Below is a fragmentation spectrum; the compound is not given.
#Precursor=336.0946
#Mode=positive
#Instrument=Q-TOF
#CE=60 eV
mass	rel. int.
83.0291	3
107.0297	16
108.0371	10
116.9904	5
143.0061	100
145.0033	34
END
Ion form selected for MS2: [M+H]+. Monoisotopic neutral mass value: 335.0871. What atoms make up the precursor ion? C13H20ClFN3O2S+. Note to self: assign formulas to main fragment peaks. 143.0061 C7H5ClF+, 108.0371 C7H5F+, 107.0297 C7H4F+. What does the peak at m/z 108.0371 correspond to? C7H5F+. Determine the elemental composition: C13H19ClFN3O2S. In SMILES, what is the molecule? NS(=O)(=O)NCC1CCCN(Cc2ccc(F)cc2Cl)C1.
